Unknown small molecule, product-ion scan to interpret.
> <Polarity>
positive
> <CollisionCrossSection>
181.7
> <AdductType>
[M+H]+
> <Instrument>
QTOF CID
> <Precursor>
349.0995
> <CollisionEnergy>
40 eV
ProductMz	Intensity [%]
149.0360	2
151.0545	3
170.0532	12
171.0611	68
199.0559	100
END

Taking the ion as [M+H]+, the neutral mass is 349.0995 - 1.0073 = 348.0922 Da.
Accurate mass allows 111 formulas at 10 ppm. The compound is C20H13FN2O3 (+3.5 ppm, 15 rings plus double bonds).
Taking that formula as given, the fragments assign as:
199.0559 C13H8FO+, loss of C7H6N2O2
171.0611 C12H8F+, loss of C8H6N2O3
170.0532 C12H7F+, loss of C8H7N2O3
151.0545 C12H7+, loss of C8H7FN2O3
These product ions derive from O=C(Nc1ccc2oc(=O)[nH]c2c1)c1cc(F)ccc1-c1ccccc1, molecular formula C20H13FN2O3.
